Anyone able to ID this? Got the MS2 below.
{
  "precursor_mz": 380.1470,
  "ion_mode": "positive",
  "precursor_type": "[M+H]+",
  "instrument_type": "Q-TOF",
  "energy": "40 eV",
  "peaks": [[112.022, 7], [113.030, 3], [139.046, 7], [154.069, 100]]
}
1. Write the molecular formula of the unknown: C18H25N3O2S2
2. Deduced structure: CCC(C)(NS(=O)(=O)c1ccc2c(c1)N(C)CCC2)c1nc(C)cs1
